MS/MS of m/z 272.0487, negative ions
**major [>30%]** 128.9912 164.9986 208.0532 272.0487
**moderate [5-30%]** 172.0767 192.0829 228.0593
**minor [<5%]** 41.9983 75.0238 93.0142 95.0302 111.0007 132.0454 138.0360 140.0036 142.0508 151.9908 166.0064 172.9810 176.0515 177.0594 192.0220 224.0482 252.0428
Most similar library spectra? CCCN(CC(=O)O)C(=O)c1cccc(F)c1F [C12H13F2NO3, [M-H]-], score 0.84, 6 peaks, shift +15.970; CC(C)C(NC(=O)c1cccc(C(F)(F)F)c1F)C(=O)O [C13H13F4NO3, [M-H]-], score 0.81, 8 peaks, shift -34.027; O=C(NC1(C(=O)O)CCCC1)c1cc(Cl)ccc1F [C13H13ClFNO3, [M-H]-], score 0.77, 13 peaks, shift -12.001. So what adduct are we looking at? [M-H]-. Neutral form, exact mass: 273.0568. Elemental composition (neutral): C12H13ClFNO3. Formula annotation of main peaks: 208.0532 C11H11ClNO-; 172.0767 C11H10NO-; 128.9912 C6H3ClF-. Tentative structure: CC(C)C(NC(=O)c1cc(Cl)ccc1F)C(=O)O. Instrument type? Orbitrap ID-X, MSn scans merged into one pseudo-MS2. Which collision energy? merged NCE 20/30/40/60.
